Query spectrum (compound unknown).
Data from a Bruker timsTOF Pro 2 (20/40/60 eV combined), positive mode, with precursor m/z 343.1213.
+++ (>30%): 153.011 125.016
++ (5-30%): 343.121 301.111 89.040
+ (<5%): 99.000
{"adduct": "[M+H]+", "formula": "C19H19ClN2O2", "smiles": "CC(=O)N1CCCN(C(=O)c2ccc(C)c(Cl)c2)c2ccccc21"}
